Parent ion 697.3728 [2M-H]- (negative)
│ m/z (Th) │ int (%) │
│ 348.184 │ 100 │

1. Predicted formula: C20H23N5O
2. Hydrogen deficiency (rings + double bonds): 12
3. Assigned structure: Cc1cccc(C(NC(=O)NCc2nc(C)n[nH]2)c2cccc(C)c2)c1
4. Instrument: Bruker timsTOF Pro 2
5. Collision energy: 20 eV
6. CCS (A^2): 265.8
